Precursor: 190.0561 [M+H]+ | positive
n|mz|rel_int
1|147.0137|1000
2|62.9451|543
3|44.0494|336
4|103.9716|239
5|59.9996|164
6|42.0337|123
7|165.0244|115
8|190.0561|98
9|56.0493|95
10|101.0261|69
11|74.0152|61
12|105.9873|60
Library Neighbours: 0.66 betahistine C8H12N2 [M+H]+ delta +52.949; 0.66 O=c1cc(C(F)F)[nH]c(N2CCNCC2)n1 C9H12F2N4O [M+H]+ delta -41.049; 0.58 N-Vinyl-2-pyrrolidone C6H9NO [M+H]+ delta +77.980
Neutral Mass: 189.0490
Formula: C6H12N3PS
Fragments: 147.0137 C4H8N2PS+, 105.9873 C2H5NPS+, 103.9716 C2H3NPS+, 44.0494 C2H6N+, 42.0337 C2H4N+
Class: Organic thiophosphoric acids and derivatives
Name: thiotepa
Smiles: S=P(N1CC1)(N1CC1)N1CC1
Instrument: Orbitrap ID-X, MSn scans merged into one pseudo-MS2
Collision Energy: NCE 15/20/40/60 merged
